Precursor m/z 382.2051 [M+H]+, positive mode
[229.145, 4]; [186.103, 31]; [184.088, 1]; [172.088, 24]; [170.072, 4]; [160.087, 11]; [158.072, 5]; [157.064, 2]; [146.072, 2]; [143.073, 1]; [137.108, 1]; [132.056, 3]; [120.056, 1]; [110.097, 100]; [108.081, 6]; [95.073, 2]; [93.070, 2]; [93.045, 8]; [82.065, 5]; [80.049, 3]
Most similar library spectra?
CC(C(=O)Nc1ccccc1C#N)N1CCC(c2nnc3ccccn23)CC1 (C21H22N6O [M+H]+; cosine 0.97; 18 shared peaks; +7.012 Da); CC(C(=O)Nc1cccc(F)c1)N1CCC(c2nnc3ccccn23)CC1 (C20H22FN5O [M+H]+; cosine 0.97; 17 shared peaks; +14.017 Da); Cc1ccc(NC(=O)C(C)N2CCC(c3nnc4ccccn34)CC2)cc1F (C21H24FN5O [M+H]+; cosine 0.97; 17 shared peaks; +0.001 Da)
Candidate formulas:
C12H27N7O7 (+1.6 ppm), C21H24FN5O (+3.5 ppm), C16H31NO9 (-5.4 ppm); 49 CHNOPSFCl formulas within 10 ppm
What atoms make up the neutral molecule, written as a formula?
C21H24FN5O
Resolved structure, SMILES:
Cc1ccc(NC(=O)C(C)N2CCC(c3nnc4ccccn34)CC2)c(F)c1
MS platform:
Bruker timsTOF Pro 2
Collision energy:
60 eV
Collision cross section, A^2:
194.9
